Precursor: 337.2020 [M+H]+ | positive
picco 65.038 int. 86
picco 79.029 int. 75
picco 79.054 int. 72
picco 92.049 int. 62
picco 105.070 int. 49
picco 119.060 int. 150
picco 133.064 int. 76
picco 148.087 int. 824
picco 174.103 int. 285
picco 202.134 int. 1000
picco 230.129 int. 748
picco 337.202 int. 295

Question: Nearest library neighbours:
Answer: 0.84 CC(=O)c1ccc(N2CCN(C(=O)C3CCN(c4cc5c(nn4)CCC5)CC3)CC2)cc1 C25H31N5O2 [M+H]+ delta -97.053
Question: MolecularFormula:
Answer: C20H24N4O
Question: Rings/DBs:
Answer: 11
Question: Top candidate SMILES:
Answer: Cc1cccc(NC(=O)C2CCN(c3ccc(C4CC4)nn3)CC2)c1
Question: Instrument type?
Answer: Orbitrap ID-X, MSn scans merged into one pseudo-MS2
Question: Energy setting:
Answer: merged NCE 20/40/45/60
